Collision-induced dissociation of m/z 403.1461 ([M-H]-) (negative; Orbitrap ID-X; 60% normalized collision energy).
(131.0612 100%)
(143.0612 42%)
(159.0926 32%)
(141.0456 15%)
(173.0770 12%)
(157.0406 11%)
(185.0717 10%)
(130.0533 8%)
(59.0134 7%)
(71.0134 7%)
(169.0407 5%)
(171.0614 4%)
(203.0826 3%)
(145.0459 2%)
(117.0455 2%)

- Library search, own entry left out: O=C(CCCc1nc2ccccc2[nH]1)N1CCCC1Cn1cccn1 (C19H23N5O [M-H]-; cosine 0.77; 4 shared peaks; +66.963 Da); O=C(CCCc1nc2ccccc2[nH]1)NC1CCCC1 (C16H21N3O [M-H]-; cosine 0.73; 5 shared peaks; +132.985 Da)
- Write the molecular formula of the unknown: C24H21FN2O3
- List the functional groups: carboxylic acid; amide; nitrile; benzene ring; aryl fluoride
- Identify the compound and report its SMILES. CC(C(=O)Nc1cc(C#N)ccc1CCCC(=O)O)c1ccc(F)c2ccccc12
- Putative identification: ONO-AE3-208
